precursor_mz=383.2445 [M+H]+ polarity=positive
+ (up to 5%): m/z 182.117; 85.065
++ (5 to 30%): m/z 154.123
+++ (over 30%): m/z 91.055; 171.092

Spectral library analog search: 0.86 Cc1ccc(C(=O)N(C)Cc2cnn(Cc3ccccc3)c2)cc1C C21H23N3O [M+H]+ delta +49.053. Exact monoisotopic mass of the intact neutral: 382.2369. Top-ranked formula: C22H30N4O2. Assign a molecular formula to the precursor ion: C22H31N4O2+. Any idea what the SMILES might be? c1ccccc1Cn1cc(CN(C)C(=O)C2CCCN2C(=O)C(C)(C)C)cn1. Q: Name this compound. N-[(1-benzyl-1H-pyrazol-4-yl)methyl]-1-(2,2-dimethylpropanoyl)-N-methylpyrrolidine-2-carboxamide. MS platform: Bruker timsTOF Pro 2. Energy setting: 40 eV. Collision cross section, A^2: 195.6.
